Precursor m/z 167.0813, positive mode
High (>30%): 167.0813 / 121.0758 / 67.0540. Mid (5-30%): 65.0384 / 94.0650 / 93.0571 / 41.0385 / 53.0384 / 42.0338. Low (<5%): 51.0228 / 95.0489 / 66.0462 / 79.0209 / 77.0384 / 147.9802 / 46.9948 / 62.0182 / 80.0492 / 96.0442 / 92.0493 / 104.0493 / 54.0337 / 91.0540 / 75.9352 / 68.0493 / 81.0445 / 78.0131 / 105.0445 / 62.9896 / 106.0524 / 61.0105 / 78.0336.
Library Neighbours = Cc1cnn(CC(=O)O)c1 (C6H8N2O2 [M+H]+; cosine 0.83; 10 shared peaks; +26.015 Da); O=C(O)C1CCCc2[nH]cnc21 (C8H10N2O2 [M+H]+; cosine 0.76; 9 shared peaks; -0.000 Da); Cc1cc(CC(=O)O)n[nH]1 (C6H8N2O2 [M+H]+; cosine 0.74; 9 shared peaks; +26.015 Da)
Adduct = [M+H]+
Formula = C8H10N2O2
Neutral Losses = CH2O2 (formic acid (or H2O + CO)) to 121.0758
Smiles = O=C(O)Cn1cc(C2CC2)cn1
Instrument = Orbitrap ID-X, MSn scans merged into one pseudo-MS2
Collision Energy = stepped or merged NCE 15/20/30/40/60
